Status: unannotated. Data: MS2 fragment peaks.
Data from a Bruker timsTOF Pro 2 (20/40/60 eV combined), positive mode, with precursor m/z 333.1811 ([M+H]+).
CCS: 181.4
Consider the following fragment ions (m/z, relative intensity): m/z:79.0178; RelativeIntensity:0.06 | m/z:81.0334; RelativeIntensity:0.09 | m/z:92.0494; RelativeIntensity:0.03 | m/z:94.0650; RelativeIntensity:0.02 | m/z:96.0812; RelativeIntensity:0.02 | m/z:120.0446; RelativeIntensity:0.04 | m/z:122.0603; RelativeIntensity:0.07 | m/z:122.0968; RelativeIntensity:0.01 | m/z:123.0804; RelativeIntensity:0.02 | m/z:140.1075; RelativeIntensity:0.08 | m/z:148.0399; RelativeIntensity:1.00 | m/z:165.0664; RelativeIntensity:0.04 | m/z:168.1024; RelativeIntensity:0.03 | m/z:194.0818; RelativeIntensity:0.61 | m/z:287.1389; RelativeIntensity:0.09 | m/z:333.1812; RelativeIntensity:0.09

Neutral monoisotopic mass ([M+H]+): 333.1811 - 1.0073 = 332.1738 Da
Against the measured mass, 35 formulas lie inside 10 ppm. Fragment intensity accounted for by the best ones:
C18H24N2O4 +0.7 ppm, 94%
C11H21FN8O3 +5.3 ppm, 55%
C14H20N8O2 +8.7 ppm, 71%
Top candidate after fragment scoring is C18H24N2O4 at +0.7 ppm with RDBE 8.
Subformula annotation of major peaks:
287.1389 C16H19N2O3+, loss of ethanol (C2H6O)
194.0818 C10H12NO3+, loss of C8H13NO
148.0399 C8H6NO2+, loss of C10H19NO2
140.1075 C8H14NO+, loss of C10H11NO3
81.0334 C5H5O+, loss of C13H20N2O3
Fragment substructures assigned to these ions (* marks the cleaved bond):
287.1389 *C(=O)c1[nH]c(C)c(C(=O)NC(C)CCc2ccco2)c1C
194.0818 *C(=O)c1c(C)[nH]c(C(=O)OCC)c1C
148.0399 *C(=O)c1[nH]c(C)c(C(*)=O)c1C
140.1075 *NC(C)CCc1ccco1
Verdict: CCOC(=O)c1[nH]c(C)c(C(=O)NC(C)CCc2ccco2)c1C (formula C18H24N2O4).
